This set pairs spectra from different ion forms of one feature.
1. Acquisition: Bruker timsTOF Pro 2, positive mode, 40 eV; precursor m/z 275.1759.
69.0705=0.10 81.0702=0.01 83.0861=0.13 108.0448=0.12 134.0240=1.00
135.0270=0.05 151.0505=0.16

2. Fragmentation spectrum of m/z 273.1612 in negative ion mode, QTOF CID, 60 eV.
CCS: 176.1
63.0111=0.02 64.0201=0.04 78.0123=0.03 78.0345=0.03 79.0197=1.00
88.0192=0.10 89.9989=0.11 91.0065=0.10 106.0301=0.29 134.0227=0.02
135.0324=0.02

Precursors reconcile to 274.1686 from 275.1759 as [M+H]+, 274.1685 from 273.1612 as [M-H]-.
Question: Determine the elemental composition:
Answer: C16H22N2O2
Question: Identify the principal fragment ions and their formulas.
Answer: from the [M-H]- precursor, 106.0301 C6H4NO-, 91.0065 C5HNO-, 89.9989 C5NO-, 88.0192 C6H2N-, 79.0197 C5H3O-
Question: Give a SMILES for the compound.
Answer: CCC1CCC(CNC(=O)c2cc(C#N)oc2C)CC1
